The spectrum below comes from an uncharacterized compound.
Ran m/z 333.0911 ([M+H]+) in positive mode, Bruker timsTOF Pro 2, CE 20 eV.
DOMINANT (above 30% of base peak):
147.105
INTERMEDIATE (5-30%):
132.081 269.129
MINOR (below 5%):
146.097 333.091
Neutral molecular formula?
C16H16N2O4S
Molecular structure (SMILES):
CC1(C)CN(S(=O)(=O)c2cc(C(=O)O)ccn2)c2ccccc21
Compound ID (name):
2-[(3,3-dimethyl-2,3-dihydro-1H-indol-1-yl)sulfonyl]pyridine-4-carboxylic acid
